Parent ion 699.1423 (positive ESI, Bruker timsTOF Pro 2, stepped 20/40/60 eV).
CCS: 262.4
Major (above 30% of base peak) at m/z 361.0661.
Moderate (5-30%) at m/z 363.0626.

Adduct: [2M+Na]+
What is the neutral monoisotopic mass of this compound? 338.0759
Composition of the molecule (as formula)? C15H18N2O3S2
